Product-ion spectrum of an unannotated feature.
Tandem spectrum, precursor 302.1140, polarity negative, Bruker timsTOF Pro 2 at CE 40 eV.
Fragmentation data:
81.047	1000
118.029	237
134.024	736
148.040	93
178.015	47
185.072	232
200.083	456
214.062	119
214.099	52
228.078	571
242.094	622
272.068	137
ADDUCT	[M-H]-
NEUTRAL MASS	303.1219
FRAGMENTS	242.094 C13H12N3O2-; 228.078 C12H10N3O2-; 200.083 C11H10N3O-; 134.024 C7H4NO2-; 81.047 C4H5N2-
FORMULA	C15H17N3O4
SMILES	CCn1nc(C)cc1C(=O)Nc1ccc(C(=O)O)c(OC)c1
NAME	4-(1-ethyl-3-methyl-1H-pyrazole-5-amido)-2-methoxybenzoic acid
